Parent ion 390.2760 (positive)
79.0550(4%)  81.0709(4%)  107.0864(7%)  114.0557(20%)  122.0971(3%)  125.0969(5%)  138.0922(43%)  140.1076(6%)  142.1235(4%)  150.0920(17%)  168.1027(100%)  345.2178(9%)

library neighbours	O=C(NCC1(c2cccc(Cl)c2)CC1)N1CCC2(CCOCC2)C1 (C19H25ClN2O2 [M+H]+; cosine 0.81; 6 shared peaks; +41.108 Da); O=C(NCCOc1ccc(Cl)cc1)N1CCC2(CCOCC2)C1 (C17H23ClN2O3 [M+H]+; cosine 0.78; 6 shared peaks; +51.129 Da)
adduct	[M+H]+
candidate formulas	C22H35N3O3 (+2.3 ppm), C21H40ClNO3 (-2.4 ppm), C19H36F5NO (-7.7 ppm); 22 CHNOPSFCl formulas within 10 ppm
formula	C22H35N3O3
groups	tertiary amine, urea, benzene ring, pyrrolidine
smiles	CC(C)Oc1ccc(C(CNC(=O)N2CCC3(CCCOC3)C2)N(C)C)cc1
instrument	Bruker timsTOF Pro 2
collision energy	40 eV
ccs	209.8
